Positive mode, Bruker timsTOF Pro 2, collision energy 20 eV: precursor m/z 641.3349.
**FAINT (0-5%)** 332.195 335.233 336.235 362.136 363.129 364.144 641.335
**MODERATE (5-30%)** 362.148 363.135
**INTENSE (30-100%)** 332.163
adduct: [2M+Na]+
formula: C17H24FNO3
precursor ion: C34H48F2N2NaO6+
fragments: 332.163 C17H24FNNaO3+
